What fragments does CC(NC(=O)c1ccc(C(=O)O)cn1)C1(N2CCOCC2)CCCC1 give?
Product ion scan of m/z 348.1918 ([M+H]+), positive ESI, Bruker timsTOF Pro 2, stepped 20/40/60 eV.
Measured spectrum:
# Small
149.035 [C7H5N2O2+]; 70.065 [C4H8N+]
# Medium
150.019 [C7H4NO3+]; 93.070 [C7H9+]; 67.054 [C5H7+]
# Large
348.192 [C18H26N3O4+]; 261.124 [C14H17N2O3+]; 167.046 [C7H7N2O3+]; 122.024 [C6H4NO2+]; 95.086 [C7H11+]; 88.076 [C4H10NO+]
